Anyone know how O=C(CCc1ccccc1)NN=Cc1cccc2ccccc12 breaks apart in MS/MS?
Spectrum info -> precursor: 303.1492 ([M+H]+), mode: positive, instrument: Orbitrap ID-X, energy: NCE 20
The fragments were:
Intense, > 30 %: [154.0650 [C11H8N+], 171.0916 [C11H11N2+], 303.1492 [C20H19N2O+]]
Moderate, 5–30 %: [105.0697 [C8H9+], 175.0866 [C10H11N2O+]]
Faint, ≤ 5 %: [133.0647 [C9H9O+], 150.0912 [C9H12NO+]]
